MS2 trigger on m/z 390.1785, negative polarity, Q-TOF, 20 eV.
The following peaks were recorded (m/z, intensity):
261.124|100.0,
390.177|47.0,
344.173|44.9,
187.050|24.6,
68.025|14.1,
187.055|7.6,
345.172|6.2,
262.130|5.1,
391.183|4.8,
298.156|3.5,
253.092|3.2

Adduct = [M+HCOO]-
Formula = C17H23N5O3
Name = 1-[2-(2-methylpropoxy)pyridine-3-carbonyl]-3-[(1H-1,2,3-triazol-1-yl)methyl]pyrrolidin-3-ol
Smiles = CC(C)COc1ncccc1C(=O)N1CCC(O)(Cn2ccnn2)C1
